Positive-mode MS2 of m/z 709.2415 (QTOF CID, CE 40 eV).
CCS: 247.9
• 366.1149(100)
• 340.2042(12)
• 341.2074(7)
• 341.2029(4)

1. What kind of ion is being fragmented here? [2M+Na]+
2. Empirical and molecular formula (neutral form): C14H16F3N5O2
